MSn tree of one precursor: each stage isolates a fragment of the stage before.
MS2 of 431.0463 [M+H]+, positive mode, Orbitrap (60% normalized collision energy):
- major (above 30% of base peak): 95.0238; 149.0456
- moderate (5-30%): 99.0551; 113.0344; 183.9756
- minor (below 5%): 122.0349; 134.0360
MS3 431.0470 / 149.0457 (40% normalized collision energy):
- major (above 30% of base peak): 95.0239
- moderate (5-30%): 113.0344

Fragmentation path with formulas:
C17H16BrN6O3+, minus C11H11BrN2O2 gives C6H5N4O+
Best-fit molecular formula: C17H15BrN6O3
Give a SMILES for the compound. O=C1NCCN(C(=O)Cn2ncn3nccc3c2=O)C1c1ccccc1Br
